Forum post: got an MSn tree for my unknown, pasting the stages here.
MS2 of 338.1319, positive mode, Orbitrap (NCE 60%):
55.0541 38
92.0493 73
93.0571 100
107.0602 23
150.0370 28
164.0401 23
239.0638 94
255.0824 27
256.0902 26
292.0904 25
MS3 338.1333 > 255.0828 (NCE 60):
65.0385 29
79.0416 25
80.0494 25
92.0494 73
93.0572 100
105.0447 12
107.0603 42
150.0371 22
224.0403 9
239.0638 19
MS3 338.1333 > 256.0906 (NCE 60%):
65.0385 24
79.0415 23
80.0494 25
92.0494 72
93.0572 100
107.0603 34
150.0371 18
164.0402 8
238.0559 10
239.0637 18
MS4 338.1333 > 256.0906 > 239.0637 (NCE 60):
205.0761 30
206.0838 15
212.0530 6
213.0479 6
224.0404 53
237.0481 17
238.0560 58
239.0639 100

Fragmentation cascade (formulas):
C19H20N3OS+ -(C5H6O)-> C14H14N3S+ -(H3N)-> C14H11N2S+
1. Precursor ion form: [M+H]+
2. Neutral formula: C19H19N3OS
3. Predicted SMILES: c1cncc(CN(C(=O)C2CCC2)c2nc3c(C)cccc3s2)c1
